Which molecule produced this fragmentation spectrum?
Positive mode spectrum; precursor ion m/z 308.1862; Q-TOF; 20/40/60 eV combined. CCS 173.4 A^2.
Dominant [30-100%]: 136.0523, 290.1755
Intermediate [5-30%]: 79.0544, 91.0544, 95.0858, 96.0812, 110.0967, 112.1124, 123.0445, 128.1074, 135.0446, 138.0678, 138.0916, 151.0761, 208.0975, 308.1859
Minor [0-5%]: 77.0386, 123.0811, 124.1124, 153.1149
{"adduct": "[M+H]+", "precursor_ion": "C17H26NO4+", "formula": "C17H25NO4", "rdbe": "6", "smiles": "COc1cc(C)ccc1OCC(=O)N1CCCC(C)(O)CC1", "name": "1-(4-hydroxy-4-methylazepan-1-yl)-2-(2-methoxy-4-methylphenoxy)ethan-1-one"}
